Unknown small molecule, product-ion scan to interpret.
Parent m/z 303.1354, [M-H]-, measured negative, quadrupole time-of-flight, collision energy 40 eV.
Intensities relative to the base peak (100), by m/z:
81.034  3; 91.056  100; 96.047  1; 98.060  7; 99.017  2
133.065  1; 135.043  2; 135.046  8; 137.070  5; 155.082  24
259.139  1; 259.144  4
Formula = C16H20N2O4
Smiles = C1CCCN(CC(=O)NCCc2ccc(C(=O)O)cc2)C1=O
Name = 4-{2-[2-(2-oxopiperidin-1-yl)acetamido]ethyl}benzoic acid
